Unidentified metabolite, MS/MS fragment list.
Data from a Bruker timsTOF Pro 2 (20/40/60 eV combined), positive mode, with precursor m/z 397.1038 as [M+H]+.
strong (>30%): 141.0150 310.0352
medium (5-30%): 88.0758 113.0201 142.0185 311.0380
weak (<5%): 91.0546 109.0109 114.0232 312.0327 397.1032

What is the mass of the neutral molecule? 396.0955
What's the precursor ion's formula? C18H19F2N2O4S+
Interpreted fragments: 310.0352 C14H10F2NO3S+, 141.0150 C7H3F2O+, 113.0201 C6H3F2+
Which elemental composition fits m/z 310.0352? C14H10F2NO3S+
Which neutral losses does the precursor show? C4H9NO (morpholine) to 310.0352
Which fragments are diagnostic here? 91.0546 = benzyl/tropylium
Which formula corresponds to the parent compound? C18H18F2N2O4S
Compute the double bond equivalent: 10
Which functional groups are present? amide, sulfonamide, benzene ring, morpholine, aryl fluoride
Connectivity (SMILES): O=C(NCc1ccccc1S(=O)(=O)N1CCOCC1)c1cc(F)ccc1F
